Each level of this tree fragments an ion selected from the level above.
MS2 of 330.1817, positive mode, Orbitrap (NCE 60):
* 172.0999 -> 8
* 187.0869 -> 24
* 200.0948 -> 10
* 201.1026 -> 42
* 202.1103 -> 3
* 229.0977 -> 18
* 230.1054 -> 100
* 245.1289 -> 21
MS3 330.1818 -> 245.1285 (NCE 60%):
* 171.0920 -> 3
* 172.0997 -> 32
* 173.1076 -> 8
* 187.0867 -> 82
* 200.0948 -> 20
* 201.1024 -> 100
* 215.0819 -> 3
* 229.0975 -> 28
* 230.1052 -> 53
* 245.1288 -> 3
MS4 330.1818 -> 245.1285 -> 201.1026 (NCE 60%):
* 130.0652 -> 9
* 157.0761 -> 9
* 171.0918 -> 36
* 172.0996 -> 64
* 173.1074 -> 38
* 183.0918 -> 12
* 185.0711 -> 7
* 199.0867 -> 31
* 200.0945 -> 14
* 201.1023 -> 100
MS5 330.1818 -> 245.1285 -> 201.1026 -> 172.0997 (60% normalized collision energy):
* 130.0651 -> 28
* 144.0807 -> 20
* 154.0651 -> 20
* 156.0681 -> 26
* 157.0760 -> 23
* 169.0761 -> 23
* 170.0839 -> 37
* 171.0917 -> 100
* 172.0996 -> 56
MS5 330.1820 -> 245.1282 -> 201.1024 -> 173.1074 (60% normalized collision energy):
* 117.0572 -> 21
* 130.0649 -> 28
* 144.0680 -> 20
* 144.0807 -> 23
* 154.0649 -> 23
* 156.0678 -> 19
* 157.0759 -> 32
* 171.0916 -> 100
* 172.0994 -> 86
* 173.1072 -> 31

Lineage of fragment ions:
C18H24N3O3+ -(C4H7NO)-> C14H17N2O2+ -(C2H4O)-> C12H13N2O+ -(CHO)-> C11H12N2+
C18H24N3O3+ -(C4H7NO)-> C14H17N2O2+ -(C2H4O)-> C12H13N2O+ -(CO)-> C11H13N2+
adduct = [M+H]+
formula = C18H23N3O3
smiles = COc1cc(OC)c2nc(C)c3c(c2c1)CN(C(=O)NC(C)C)C3
